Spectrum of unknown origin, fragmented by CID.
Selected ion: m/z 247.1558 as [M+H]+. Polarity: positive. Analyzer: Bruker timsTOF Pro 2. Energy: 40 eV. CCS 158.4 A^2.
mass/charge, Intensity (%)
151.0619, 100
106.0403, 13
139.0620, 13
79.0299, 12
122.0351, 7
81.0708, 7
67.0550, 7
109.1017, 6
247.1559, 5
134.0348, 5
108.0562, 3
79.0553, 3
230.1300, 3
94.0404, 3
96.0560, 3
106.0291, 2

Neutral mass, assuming [M+H]+: 247.1558 - 1.0073 = 246.1485 Da.
7 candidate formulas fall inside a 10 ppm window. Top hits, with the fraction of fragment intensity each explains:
C13H18N4O +1.9 ppm, 94%
C10H19FN4O2 -2.8 ppm, 18%
C13H26S2 +3.8 ppm, 67%
C11H23N2O2P -4.8 ppm, 10%
C13H18N4O explains m/z 106.0403 as C5H4N3+, a fragment for which C13H26S2 has no subformula.
Formula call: C13H18N4O | +1.9 ppm | RDBE 7
What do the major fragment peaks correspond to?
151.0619 C6H7N4O+, loss of C7H12
139.0620 C5H7N4O+, loss of C8H12
122.0351 C5H4N3O+, loss of C8H15N
106.0403 C5H4N3+, loss of C8H15NO
79.0299 C4H3N2+, loss of C9H16N2O
Fragment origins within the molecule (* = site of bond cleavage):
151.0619 *CN(*)c1ccc(C(N)=O)nn1
139.0620 *N(*)c1ccc(C(N)=O)nn1
122.0351 *c1ccc(C(N)=O)nn1
79.0299 *c1ccc(*)nn1
These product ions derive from NC(=O)c1ccc(N2CCC3CCCCC32)nn1, molecular formula C13H18N4O.
